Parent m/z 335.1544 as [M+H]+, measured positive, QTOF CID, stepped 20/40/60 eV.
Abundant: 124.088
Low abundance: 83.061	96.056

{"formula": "C16H22N4O2S", "smiles": "Cc1nc(C(C)(C)NS(=O)(=O)c2ccc3c(c2)CCCC3)n[nH]1"}
